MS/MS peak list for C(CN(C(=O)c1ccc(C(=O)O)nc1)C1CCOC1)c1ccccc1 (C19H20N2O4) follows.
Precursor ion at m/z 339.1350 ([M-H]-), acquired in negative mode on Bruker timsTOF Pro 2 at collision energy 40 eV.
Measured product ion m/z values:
78.035 (100) / 91.055 (30) / 103.042 (10) / 103.056 (14) / 118.066 (11) / 119.024 (57) / 120.044 (31) / 161.070 (29) / 164.072 (20) / 168.081 (28) / 188.109 (16) / 191.082 (63) / 191.089 (14) / 216.103 (13) / 225.103 (43) / 295.146 (11)
CCS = 190.8
